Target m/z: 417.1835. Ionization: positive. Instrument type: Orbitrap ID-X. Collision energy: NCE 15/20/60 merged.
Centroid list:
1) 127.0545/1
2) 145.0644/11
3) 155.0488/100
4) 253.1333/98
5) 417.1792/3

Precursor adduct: [M+H]+. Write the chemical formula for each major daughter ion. 253.1333 C16H17N2O+, 155.0488 C11H7O+. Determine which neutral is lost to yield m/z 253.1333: C7H5FN4. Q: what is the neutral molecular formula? C23H21FN6O. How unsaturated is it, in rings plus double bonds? 16. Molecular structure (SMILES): O=C(c1cccc2ccccc12)N1CCN(Cc2nnnn2-c2cccc(F)c2)CC1.
